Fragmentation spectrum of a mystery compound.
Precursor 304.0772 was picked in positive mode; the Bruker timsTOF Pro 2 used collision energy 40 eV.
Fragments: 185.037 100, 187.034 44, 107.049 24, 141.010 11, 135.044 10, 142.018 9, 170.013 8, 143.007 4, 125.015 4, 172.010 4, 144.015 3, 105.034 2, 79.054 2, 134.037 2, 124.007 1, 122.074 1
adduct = [M+H]+
neutral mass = 303.0696
precursor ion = C13H19ClNO3S+
fragments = 185.037 C9H10ClO2+, 141.010 C7H6ClO+, 107.049 C7H7O+
diagnostic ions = 125.015 = chlorobenzyl, 107.049 = hydroxybenzyl
formula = C13H18ClNO3S
rdbe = 5
groups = methoxy; tertiary amine; benzene ring; aryl chloride
smiles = COc1ccc(CN2CCS(=O)CC2)c(Cl)c1OC
name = 4-[(2-chloro-3,4-dimethoxyphenyl)methyl]-1lambda4-thiomorpholin-1-one
